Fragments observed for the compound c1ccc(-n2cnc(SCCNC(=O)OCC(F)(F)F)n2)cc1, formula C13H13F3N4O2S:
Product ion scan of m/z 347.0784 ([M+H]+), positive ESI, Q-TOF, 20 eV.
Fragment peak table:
Intense [> 30 %]: [170.043 [C5H7F3NO2+] 178.044 [C8H8N3S+] 347.079 [C13H14F3N4O2S+]]
Moderate [5–30 %]: [247.066]
Faint [≤ 5 %]: [180.040]
Ion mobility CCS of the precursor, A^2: 174.0
